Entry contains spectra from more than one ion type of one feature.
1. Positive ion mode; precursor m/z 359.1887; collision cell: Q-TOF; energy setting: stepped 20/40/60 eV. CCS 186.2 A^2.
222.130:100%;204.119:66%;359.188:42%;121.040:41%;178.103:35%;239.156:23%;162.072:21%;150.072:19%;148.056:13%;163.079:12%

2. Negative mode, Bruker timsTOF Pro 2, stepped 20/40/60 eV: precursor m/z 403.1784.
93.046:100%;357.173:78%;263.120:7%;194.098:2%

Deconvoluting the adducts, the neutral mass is 358.1814 from 359.1887 as [M+H]+, 358.1802 from 403.1784 as [M+HCOO]-.
Molecular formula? C19H23FN4O2. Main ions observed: from the [M+HCOO]- precursor, 357.173 C19H22FN4O2-; 263.120 C14H16FN2O2-; 93.046 C5H5N2-. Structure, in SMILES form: CC(NC(=O)Nc1cccnc1)c1cc(F)ccc1N1CCC(O)CC1. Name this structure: 1-{1-[5-fluoro-2-(4-hydroxypiperidin-1-yl)phenyl]ethyl}-3-(pyridin-3-yl)urea.
